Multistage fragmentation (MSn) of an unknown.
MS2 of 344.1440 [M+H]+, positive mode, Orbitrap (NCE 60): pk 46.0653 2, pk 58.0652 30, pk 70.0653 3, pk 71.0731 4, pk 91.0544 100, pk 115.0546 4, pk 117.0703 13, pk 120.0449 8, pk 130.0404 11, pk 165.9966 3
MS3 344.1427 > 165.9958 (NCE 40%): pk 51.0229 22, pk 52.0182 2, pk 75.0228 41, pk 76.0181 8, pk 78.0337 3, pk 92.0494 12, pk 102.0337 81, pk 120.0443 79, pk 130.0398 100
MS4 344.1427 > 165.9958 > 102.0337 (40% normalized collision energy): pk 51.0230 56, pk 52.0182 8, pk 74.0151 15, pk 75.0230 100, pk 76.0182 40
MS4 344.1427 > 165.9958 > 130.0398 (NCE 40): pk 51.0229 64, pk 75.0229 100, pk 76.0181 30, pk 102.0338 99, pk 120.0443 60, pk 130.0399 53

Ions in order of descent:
C18H22N3O2S+ -(C11H18N2)-> C7H4NO2S+ -(O2S)-> C7H4N+
1. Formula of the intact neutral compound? C18H21N3O2S
2. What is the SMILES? O=S(=O)(NC(Cc1ccccc1)CN(C)C)c1ccc(C#N)cc1
